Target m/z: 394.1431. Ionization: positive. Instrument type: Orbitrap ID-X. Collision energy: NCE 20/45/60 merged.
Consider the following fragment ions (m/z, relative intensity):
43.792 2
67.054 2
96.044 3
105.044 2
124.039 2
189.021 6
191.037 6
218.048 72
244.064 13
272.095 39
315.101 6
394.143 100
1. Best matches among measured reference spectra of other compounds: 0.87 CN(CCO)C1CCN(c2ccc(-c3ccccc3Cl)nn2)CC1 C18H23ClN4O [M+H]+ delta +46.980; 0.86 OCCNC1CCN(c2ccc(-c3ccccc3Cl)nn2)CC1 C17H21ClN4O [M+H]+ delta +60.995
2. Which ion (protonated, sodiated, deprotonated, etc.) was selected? [M+H]+
3. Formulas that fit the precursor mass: C21H20ClN5O (+0.5 ppm), C24H21F2NS (-1.2 ppm), C11H17F6N7O2 (+2.6 ppm), C16H20ClF4N5 (+3.8 ppm), C18H26ClF2NO2S (+4.4 ppm); 69 CHNOPSFCl formulas within 5 ppm
4. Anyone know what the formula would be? C21H20ClN5O
5. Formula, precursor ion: C21H21ClN5O+
6. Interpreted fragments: 315.101 C16H16ClN4O+; 272.095 C15H15ClN3+; 244.064 C13H11ClN3+; 218.048 C11H9ClN3+; 191.037 C10H8ClN2+; 189.021 C10H6ClN2+
7. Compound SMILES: O=C(NC1CCN(c2ccc(-c3ccccc3Cl)nn2)CC1)c1ccccn1
